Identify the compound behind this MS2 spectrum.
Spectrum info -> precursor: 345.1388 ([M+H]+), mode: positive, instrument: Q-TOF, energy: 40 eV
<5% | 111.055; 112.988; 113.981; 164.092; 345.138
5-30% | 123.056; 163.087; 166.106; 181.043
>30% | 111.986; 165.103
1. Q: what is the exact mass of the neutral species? 344.1307
2. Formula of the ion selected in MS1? C17H21N4O2S+
3. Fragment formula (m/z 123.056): C6H7N2O+
4. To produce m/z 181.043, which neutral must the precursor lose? C9H12N2O
5. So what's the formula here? C17H20N4O2S
6. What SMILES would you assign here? O=C(c1cscn1)N1CCC(Oc2cccnc2N2CCCC2)C1
7. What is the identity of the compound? 2-(pyrrolidin-1-yl)-3-{[1-(1,3-thiazole-4-carbonyl)pyrrolidin-3-yl]oxy}pyridine
